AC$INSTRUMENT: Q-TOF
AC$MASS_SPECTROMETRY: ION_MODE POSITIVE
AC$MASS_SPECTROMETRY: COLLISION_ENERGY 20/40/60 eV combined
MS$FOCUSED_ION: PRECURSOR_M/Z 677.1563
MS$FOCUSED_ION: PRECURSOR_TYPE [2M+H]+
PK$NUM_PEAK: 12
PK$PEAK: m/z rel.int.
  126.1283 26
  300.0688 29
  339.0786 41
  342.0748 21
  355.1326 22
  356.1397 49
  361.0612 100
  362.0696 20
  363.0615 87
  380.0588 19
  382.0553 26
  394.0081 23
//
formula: C14H19BrN4O
smiles: O=C(NCc1ncc(Br)cn1)NC1CC12CCCCC2
